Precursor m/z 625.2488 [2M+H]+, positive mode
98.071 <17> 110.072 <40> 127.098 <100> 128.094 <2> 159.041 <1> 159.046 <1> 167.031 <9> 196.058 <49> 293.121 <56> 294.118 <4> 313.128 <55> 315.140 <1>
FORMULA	C14H15F3N4O
FRAGMENTS	293.121 C14H15F2N4O+; 127.098 C5H11N4+; 110.072 C5H8N3+
NAME	N-[(4,5-dimethyl-4H-1,2,4-triazol-3-yl)methyl]-2-[3-(trifluoromethyl)phenyl]acetamide
SMILES	Cn1c(C)nnc1CNC(=O)Cc1cccc(C(F)(F)F)c1
INSTRUMENT	Bruker timsTOF Pro 2
COLLISION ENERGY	60 eV
CCS	224.0
